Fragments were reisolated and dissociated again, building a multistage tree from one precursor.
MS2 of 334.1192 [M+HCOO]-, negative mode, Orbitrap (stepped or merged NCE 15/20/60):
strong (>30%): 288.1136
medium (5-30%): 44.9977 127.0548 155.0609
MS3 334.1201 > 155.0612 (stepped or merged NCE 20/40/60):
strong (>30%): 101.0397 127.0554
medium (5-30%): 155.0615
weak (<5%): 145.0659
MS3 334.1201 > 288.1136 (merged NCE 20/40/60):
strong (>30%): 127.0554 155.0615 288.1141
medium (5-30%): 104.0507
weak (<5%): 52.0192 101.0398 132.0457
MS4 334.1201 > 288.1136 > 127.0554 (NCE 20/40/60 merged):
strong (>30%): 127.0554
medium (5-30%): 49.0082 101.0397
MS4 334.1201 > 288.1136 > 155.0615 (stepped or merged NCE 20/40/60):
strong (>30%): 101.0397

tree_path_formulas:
C19H16N3O3- -(C9H9NO3)-> C10H7N2-
C19H16N3O3- -(CH2O2)-> C18H14N3O- -(C8H7NO)-> C10H7N2-
Question: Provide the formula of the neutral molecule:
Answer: C18H15N3O
Question: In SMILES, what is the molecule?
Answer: c1c(C(=O)NCc2ccccc2)cnnc1-c1ccccc1
